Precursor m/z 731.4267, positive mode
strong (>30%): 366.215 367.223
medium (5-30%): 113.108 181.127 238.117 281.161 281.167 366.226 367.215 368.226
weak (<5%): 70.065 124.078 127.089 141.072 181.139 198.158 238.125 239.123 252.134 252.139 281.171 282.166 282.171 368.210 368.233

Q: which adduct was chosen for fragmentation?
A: [2M+H]+
Q: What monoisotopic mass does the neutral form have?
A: 365.2103
Q: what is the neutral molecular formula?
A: C22H27N3O2
Q: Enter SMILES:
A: O=C(Cc1ccc2ccccc2c1)NC1CCN(CC(=O)NC2CC2)CC1
Q: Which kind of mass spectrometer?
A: Bruker timsTOF Pro 2
Q: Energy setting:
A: stepped 20/40/60 eV
